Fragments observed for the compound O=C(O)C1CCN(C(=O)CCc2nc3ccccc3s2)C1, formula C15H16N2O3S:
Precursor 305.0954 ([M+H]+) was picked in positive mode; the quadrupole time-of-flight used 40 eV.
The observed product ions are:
 Product m/z    intensity          Ion
--------------------------------------
     109.011            6
     148.022           63      C8H6NS+
     162.038           82      C9H8NS+
     190.033          100    C10H8NOS+
